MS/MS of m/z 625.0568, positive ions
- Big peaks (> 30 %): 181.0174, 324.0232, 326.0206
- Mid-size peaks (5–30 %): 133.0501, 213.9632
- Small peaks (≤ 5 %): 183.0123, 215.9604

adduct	[2M+Na]+
neutral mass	301.0340
formula	C13H13ClFNO2S
precursor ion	C26H26Cl2F2N2NaO4S2+
fragments	324.0232 C13H13ClFNNaO2S+
instrument	Bruker timsTOF Pro 2
collision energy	stepped 20/40/60 eV
ccs	234.6
